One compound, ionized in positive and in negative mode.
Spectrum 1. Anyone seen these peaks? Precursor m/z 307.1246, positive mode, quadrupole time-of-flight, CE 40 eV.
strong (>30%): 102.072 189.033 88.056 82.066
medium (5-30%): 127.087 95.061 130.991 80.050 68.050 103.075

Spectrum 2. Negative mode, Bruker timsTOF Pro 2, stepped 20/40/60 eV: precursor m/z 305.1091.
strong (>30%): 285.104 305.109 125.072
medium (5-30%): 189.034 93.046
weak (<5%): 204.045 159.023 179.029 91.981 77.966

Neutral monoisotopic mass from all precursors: 306.1173 from 307.1246 as [M+H]+, 306.1164 from 305.1091 as [M-H]-.
Q: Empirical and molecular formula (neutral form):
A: C11H19FN4O3S
Q: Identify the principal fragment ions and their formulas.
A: from the [M+H]+ precursor, 189.033 C6H9N2O3S+, 127.087 C6H11N2O+, 102.072 C5H9FN+, 88.056 C4H7FN+, 82.066 C5H8N+
Q: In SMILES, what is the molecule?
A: COCCn1cc(S(=O)(=O)NCC2CC(F)CN2)cn1
